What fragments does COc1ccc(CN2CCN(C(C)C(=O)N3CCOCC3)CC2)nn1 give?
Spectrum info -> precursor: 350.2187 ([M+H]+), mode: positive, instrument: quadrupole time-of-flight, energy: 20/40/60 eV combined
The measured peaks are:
s, >30%: 235.156 350.219
m, 5-30%: 97.077 98.084 111.093 112.100 125.108 137.072 164.083 166.098 192.114
w, <5%: 82.066 83.062 95.052 123.056 240.172
CCS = 182.7
